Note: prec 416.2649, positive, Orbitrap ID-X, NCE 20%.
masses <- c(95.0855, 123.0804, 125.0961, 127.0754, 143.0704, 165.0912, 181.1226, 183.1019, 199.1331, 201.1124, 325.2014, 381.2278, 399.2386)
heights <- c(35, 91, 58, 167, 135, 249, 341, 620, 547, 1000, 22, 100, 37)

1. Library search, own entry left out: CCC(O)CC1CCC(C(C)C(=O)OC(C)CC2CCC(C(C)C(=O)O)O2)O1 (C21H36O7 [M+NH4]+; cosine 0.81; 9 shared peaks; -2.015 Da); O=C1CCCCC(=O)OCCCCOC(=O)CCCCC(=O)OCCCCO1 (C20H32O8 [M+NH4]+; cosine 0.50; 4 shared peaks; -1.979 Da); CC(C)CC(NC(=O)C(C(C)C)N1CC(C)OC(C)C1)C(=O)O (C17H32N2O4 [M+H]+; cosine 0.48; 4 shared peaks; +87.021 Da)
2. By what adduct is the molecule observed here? [M+NH4]+
3. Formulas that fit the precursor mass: C22H38O2S2 (-0.6 ppm), C12H28F2N10O3 (-0.8 ppm), C18H35FO8 (-1.3 ppm), C21H34O7 (+1.6 ppm); 31 CHNOPSFCl formulas within 5 ppm
4. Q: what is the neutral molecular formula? C21H34O7
5. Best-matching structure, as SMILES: CCC(CC1CCC(C(C)C(=O)O)O1)OC(=O)C(C)C1CCC(CC(C)=O)O1
